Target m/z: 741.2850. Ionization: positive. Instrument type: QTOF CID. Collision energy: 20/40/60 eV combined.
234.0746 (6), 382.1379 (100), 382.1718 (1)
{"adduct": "[2M+Na]+", "neutral_mass": "359.1481", "formula": "C18H21N3O5"}
